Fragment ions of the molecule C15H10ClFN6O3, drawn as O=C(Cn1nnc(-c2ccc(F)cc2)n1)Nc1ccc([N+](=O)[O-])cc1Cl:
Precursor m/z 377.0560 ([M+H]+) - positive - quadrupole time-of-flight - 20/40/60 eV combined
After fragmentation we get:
strong (>30%): 122.0404 139.0189 149.0516 185.0120 377.0562
medium (5-30%): 104.0495 138.0111 140.0156 165.0572 321.0547
